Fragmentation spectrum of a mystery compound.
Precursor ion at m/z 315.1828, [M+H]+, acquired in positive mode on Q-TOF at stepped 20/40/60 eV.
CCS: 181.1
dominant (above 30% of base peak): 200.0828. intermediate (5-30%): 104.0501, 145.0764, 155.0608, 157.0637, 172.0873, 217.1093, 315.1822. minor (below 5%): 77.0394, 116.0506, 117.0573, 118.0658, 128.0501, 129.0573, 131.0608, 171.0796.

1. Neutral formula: C17H22N4O2
2. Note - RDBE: 9
3. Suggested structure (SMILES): CC1CC(NC(=O)c2cccc(Nc3cnn(C)c3)c2)CCO1
